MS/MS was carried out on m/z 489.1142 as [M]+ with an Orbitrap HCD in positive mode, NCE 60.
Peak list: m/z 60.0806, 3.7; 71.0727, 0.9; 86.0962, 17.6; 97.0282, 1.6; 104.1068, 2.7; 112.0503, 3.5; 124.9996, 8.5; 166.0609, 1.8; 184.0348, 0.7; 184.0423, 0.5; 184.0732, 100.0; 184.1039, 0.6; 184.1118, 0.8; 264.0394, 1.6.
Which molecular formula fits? C14H27N4O11P2+
What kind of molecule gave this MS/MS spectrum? Nucleosides, nucleotides, and analogues > Pyrimidine nucleotides > Pyrimidine ribonucleotides
What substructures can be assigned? alcohol, quaternary ammonium, aniline nitrogen, phosphate, pyrimidine
Structural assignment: C[N+](C)(C)CCOP(=O)(O)OP(=O)(O)OCC1OC(n2ccc(N)nc2=O)C(O)C1O
Exam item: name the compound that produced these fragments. CDP-choline
Reported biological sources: Homo sapiens, Caenorhabditis elegans
